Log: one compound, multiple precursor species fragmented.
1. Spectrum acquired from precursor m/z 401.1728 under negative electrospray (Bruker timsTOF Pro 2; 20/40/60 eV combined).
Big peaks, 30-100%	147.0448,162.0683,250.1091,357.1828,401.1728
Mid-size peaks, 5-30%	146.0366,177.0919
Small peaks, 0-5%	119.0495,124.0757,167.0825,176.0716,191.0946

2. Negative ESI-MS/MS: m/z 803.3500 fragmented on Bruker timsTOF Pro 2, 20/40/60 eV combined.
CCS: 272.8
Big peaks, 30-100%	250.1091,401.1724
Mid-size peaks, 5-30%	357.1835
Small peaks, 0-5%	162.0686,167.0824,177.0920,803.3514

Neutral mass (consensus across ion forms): 402.1801 from 401.1728 as [M-H]-; 402.1786 from 803.3500 as [2M-H]-
State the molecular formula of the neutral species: C21H26N2O6. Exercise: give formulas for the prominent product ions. from the [2M-H]- precursor, 401.1724 C21H25N2O6-; 357.1835 C20H25N2O4-; 250.1091 C13H16NO4-. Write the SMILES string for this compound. COc1cc2c(cc1OC)C(CC(=O)O)N(C(=O)CCc1c(C)noc1C)CC2.
